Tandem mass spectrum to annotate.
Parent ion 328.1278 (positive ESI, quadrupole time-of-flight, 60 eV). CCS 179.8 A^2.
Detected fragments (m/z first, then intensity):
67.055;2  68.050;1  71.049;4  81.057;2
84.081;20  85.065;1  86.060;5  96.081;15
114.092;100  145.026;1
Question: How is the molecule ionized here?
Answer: [M+H]+
Question: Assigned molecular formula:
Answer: C15H16F3N3O2
Question: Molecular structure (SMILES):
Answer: OC1CCCN(Cc2nc(-c3ccc(C(F)(F)F)cc3)no2)C1
